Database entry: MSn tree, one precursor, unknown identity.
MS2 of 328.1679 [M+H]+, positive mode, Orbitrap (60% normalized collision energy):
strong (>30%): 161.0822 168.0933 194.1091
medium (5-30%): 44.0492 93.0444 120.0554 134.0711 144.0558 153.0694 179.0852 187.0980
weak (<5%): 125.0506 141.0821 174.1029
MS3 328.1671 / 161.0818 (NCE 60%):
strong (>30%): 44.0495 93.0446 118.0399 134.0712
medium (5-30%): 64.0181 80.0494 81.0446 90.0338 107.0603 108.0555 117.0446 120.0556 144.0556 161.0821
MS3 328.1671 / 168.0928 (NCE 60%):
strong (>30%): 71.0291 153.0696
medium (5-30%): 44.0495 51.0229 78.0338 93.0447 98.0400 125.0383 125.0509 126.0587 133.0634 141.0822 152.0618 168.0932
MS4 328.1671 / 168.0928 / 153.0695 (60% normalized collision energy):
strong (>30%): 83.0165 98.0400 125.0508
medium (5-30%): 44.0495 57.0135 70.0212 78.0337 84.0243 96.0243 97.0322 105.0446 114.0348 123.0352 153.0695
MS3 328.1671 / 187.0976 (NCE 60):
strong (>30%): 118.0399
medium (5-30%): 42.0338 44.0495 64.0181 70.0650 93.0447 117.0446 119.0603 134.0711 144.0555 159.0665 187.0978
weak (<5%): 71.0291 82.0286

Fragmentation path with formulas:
C16H19FN7+, minus C8H10FN3 gives C8H9N4+
C16H19FN7+, minus C8H8N4 gives C8H11FN3+, minus CH3 gives C7H8FN3+
C16H19FN7+, minus C6H8FN3 gives C10H11N4+
1. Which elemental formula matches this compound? C16H18FN7
2. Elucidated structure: CCc1ncnc(N2CCN(c3ncnc4cc[nH]c34)CC2)c1F
